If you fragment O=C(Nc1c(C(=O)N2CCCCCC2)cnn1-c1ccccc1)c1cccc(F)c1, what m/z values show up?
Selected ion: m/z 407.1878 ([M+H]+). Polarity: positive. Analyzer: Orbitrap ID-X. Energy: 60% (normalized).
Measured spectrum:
mz=100.112 int=138
mz=113.039 int=29
mz=123.024 int=999
mz=212.046 int=26
mz=264.093 int=66
mz=308.083 int=143
